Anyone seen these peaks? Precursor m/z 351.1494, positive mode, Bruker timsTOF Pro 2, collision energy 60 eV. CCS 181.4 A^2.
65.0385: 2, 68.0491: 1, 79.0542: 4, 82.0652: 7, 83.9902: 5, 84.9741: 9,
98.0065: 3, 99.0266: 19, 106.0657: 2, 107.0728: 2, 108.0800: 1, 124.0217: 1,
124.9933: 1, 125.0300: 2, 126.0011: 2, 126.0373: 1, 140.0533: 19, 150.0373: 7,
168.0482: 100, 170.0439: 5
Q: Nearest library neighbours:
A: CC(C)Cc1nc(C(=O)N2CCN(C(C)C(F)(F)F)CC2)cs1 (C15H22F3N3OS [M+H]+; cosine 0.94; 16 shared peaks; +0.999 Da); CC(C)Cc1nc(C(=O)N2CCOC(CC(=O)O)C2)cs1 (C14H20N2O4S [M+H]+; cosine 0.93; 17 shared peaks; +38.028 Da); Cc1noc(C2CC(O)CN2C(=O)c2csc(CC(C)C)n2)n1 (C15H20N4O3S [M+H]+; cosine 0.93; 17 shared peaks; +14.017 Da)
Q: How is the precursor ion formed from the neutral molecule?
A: [M+H]+
Q: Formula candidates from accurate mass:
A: C16H22N4O3S (+2.5 ppm), C21H19FN2O2 (-2.7 ppm), C9H25ClFN6O3P (+6.5 ppm), C17H23N2O4P (+7.4 ppm); 71 CHNOPSFCl formulas within 10 ppm
Q: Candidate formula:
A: C16H22N4O3S
Q: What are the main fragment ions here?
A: 168.0482 C8H10NOS+, 140.0533 C7H10NS+, 82.0652 C5H8N+
Q: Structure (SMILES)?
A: COC1CC(c2nnc(C)o2)N(C(=O)c2csc(CC(C)C)n2)C1
